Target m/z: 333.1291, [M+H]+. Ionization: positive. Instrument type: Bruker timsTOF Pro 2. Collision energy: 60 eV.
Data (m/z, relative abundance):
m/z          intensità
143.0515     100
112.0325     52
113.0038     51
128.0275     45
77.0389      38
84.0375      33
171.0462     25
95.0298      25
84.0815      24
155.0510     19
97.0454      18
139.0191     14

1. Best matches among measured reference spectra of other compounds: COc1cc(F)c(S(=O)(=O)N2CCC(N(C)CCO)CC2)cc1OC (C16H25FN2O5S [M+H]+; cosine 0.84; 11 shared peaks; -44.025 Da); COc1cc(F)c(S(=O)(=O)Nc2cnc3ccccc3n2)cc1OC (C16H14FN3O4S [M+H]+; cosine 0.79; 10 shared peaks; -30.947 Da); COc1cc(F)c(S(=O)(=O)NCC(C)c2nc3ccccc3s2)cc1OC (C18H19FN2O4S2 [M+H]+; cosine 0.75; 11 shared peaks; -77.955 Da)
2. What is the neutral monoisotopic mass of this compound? 332.1206
3. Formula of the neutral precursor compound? C14H21FN2O4S
4. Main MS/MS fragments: 112.0325 C6H5FO+; 95.0298 C6H4F+; 77.0389 C6H5+
5. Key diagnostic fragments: 84.0815 = tetrahydropyridinium (piperidine type); 77.0389 = phenyl
6. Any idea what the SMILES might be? COc1cc(F)c(S(=O)(=O)N2CCCCC2CN)cc1OC
